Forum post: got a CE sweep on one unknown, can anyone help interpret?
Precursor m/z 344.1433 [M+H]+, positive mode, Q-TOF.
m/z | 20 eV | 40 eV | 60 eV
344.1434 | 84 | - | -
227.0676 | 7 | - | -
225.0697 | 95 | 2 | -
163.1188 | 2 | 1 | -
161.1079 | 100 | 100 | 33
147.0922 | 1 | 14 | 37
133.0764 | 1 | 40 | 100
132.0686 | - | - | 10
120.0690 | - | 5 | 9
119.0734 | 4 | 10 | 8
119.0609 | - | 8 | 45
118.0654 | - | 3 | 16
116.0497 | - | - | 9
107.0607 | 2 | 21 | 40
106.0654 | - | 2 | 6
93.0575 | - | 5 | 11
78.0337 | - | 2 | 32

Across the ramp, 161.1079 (C10H13N2+) is the base peak at the low end and 133.0764 (C8H9N2+) at the high end.
Can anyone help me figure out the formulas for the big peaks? 161.1079 C10H13N2+; 147.0922 C9H11N2+; 133.0764 C8H9N2+; 132.0686 C8H8N2+; 119.0734 C8H9N+; 119.0609 C7H7N2+; 118.0654 C8H8N+; 107.0607 C6H7N2+. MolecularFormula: C18H21N3O2S. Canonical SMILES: c1ccc2c(c1)N(S(=O)(=O)C1CCCN(c3ccccn3)C1)CC2. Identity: 1-{[1-(pyridin-2-yl)piperidin-3-yl]sulfonyl}-2,3-dihydro-1H-indole.
